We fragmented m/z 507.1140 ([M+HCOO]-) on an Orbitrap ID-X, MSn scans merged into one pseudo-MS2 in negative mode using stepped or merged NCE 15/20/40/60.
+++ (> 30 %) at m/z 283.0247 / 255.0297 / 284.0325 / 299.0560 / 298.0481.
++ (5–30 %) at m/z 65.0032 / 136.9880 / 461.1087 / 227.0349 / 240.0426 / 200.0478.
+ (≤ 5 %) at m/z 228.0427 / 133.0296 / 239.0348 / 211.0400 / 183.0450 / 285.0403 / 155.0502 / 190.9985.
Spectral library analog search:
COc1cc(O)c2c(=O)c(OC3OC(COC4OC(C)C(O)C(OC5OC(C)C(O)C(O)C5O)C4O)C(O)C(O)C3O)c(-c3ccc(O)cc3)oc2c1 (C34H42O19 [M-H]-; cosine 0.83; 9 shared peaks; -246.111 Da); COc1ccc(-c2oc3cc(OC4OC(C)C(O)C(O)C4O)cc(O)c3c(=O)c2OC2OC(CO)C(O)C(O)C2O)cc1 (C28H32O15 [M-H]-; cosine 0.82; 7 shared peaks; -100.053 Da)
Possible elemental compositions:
C22H22O11 (-0.9 ppm), C17H19FN10OS2 (-2.3 ppm), C20H28Cl2F4OS (-3.5 ppm); 187 CHNOPSFCl formulas within 5 ppm
Give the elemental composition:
C22H22O11
Main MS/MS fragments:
461.1087 C22H21O11-; 299.0560 C16H11O6-; 298.0481 C16H10O6-; 284.0325 C15H8O6-; 283.0247 C15H7O6-; 255.0297 C14H7O5-; 240.0426 C14H8O4-; 65.0032 C4HO-
Which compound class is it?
Isoflavonoids
Origin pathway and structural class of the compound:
Shikimates and Phenylpropanoids / Isoflavonoids
Candidate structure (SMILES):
C1(CO)OC(Oc2cc3occ(-c4ccc(O)cc4)c(=O)c3c(O)c2OC)C(O)C(O)C1O
Name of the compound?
Tectoridin
Name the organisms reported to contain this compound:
Iris domestica, Iris tectorum, Pueraria montana, Iris spuria, among others
